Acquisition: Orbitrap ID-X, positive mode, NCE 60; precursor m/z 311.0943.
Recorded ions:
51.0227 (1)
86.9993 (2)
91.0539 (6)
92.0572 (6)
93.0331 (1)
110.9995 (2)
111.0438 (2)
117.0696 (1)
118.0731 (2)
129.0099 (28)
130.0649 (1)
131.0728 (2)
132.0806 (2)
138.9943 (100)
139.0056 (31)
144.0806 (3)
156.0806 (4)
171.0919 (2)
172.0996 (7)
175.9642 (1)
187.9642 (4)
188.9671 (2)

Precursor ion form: [M+H-H2O]+
Composition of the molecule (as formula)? C18H17ClN2O2
SMILES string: Cn1cc(C(O)CNC(=O)c2cccc(Cl)c2)c2ccccc21
